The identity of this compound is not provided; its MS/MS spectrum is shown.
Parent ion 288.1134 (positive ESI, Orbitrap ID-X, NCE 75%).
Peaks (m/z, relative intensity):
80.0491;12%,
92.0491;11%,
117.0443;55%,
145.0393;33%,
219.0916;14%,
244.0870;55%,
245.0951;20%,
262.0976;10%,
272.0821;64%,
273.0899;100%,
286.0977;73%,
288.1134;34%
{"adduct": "[M+H]+", "formula": "C18H13N3O", "smiles": "O=c1c2cnccc2cc2n1CCc1c-2[nH]c2ccccc12", "name": "Parvine"}
